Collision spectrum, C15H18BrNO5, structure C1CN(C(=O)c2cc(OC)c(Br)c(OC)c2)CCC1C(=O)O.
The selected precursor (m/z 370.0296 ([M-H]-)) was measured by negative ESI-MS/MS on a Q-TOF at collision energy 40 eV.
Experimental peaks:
78.918 100 Br-
154.008 5
214.969 14
